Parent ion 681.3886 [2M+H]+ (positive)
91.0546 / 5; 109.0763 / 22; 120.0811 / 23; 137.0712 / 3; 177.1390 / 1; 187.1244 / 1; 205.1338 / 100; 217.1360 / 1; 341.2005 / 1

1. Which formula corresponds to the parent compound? C19H24N4O2
2. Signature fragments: 91.0546 = benzyl/tropylium
3. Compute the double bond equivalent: 10
4. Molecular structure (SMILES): Cc1n[nH]c(C)c1CC(=O)N(C)C1CCN(Cc2ccccc2)C1=O
5. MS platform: Bruker timsTOF Pro 2
6. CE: 60 eV
7. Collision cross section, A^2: 255.5
